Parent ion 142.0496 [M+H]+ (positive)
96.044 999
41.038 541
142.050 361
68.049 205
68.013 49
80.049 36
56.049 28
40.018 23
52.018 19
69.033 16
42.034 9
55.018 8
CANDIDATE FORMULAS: C4H9F2NS (-0.4 ppm), C6H7NO3 (-1.9 ppm)
FORMULA: C6H7NO3
FRAGMENTS: 96.044 C5H6NO+, 80.049 C5H6N+, 68.049 C4H6N+, 68.013 C3H2NO+
SMILES: o1cc(C(=O)O)nc1CC
INSTRUMENT: Orbitrap ID-X
COLLISION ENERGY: NCE 45%
